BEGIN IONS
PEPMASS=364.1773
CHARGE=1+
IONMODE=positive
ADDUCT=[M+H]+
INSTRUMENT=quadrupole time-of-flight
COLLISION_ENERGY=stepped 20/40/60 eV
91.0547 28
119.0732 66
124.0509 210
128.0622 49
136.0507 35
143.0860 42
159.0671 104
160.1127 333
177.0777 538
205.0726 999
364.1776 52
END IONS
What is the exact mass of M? 363.1695. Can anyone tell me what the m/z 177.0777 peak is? C8H9N4O+. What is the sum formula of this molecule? C20H21N5O2. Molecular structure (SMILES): Cn1ncc2c(=O)[nH]c(CCC(=O)N3CC4CC4(c4ccccc4)C3)nc21. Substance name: 1-methyl-6-(3-oxo-3-{1-phenyl-3-azabicyclo[3.1.0]hexan-3-yl}propyl)-1H,4H,5H-pyrazolo[3,4-d]pyrimidin-4-one.
